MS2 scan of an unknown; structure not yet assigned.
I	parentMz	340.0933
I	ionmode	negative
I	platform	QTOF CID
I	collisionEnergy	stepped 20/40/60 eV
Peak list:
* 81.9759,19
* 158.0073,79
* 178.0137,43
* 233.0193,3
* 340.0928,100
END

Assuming [M-H]-, what neutral mass results? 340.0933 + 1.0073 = 341.1006 Da.
Mass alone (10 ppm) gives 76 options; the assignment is C18H16FN3OS, error +2.2 ppm, RDBE 12.
Explained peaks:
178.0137 C9H5FNS-, loss of C9H10N2O
158.0073 C9H4NS-, loss of C9H11FN2O
81.9759 C3NS-, loss of C15H15FN2O
Pieces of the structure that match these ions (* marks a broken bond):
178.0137 *c1nc(-c2ccccc2F)cs1
158.0073 *c1nc(-c2ccccc2*)cs1
81.9759 *c1csc(*)n1
The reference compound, Cc1ccc(C(=O)NCc2nc(-c3ccccc3F)cs2)c(C)n1, has the formula C18H16FN3OS.
